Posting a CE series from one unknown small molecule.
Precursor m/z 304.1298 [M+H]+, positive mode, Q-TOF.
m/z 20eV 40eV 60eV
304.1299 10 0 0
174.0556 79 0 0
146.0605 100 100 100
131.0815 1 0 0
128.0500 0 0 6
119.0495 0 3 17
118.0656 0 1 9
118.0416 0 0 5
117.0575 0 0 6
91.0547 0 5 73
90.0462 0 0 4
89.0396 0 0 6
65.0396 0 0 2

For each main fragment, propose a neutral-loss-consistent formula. 174.0556 C10H8NO2+; 146.0605 C9H8NO+; 119.0495 C8H7O+; 91.0547 C7H7+. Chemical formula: C15H17N3O4. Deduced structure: NC(=O)C1CN(C(=O)CN2Cc3ccccc3C2=O)CCO1.
